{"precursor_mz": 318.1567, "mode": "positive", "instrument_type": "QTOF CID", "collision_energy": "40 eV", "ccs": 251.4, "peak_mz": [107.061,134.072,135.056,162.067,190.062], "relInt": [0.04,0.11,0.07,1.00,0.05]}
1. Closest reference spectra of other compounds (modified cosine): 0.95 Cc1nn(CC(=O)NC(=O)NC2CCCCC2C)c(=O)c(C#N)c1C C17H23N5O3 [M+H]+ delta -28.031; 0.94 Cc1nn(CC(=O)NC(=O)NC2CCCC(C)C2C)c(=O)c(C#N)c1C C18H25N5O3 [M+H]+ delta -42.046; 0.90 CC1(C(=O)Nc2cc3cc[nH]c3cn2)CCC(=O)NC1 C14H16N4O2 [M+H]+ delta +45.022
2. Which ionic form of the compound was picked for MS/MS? [M+H]+
3. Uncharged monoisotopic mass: 317.1488
4. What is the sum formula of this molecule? C15H19N5O3
5. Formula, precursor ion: C15H20N5O3+
6. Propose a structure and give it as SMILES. O=C(NC(=O)Cn1nc(C)c(C)c(C#N)c1=O)NC1CCCC1
